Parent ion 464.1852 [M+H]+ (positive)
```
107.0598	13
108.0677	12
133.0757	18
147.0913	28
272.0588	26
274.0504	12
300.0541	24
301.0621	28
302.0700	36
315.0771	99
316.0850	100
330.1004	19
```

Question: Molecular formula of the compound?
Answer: C25H26ClN5O2
Question: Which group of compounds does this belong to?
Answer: Azoles / Imidazoles
Question: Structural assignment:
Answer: c1(OC)cc(OC)c(-c2cn3ccc(N4CCC(NCc5ccncc5)C4)cc3n2)cc1Cl
Question: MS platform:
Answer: Orbitrap ID-X
Question: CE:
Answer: 60% (normalized)
